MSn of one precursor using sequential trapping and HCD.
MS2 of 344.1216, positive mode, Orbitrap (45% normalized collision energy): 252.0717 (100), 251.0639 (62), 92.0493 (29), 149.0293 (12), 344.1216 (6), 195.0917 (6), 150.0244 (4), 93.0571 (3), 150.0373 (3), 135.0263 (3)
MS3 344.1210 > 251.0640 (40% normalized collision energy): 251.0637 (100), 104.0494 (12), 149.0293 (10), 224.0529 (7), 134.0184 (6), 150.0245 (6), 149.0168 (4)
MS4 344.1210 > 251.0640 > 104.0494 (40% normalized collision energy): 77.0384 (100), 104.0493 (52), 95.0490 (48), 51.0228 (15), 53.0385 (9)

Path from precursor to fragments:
C21H18N3S+ -(C6H7N)-> C15H11N2S+
Adduct: [M+H]+. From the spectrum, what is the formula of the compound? C21H17N3S. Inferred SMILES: c1ccc(N=c2scc(-c3ccccc3)n2Cc2cccnc2)cc1.
